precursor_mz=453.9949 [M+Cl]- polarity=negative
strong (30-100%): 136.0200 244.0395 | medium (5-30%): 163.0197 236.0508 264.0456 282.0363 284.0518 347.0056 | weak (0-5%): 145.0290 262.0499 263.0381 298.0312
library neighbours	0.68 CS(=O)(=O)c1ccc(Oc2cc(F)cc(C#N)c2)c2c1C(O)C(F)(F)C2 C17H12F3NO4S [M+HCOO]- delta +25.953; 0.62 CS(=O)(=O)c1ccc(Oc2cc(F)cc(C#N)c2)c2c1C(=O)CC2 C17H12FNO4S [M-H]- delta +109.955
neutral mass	419.0251
candidate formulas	C14H5F3N9O2P (-0.2 ppm), C17H10F5NO4S (+1.0 ppm), C24H7FN3O2P (-1.2 ppm), C10H17Cl2FN7O2PS (-1.9 ppm), C13H9F3N5O6P (+3.0 ppm); 134 CHNOPSFCl formulas within 5 ppm
formula	C17H10F5NO4S
fragments	284.0518 C16H8F2NO2-; 163.0197 C9H4FO2-; 136.0200 C7H3FNO-
class	Ethers
groups	sulfone; alcohol; nitrile; benzene ring; aryl fluoride
smiles	N#Cc1cc(F)cc(Oc2ccc(S(=O)(=O)C(F)F)c3c2CC(F)(F)C3O)c1
name	(Rac)-PT2399
instrument	Orbitrap ID-X
collision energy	NCE 60%
